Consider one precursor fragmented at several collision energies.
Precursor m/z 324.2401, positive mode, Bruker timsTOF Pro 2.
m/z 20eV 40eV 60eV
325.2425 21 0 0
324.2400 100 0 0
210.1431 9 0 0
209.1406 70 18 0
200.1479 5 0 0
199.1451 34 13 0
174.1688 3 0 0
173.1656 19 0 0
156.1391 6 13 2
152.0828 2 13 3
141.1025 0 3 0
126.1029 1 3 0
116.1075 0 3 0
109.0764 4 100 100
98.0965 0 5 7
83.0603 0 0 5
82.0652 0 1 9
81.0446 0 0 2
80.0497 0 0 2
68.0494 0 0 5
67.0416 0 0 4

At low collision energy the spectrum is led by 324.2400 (C16H30N5O2+); at high energy, 109.0764 (C6H9N2+) takes over.
1. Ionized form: [M+H]+
2. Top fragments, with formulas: 209.1406 C10H17N4O+; 199.1451 C10H19N2O2+; 173.1656 C9H21N2O+; 156.1391 C9H18NO+; 152.0828 C7H10N3O+; 109.0764 C6H9N2+
3. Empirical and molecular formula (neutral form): C16H29N5O2
4. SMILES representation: CC1CN(C(C)CNC(=O)NCCc2cnn(C)c2)CC(C)O1
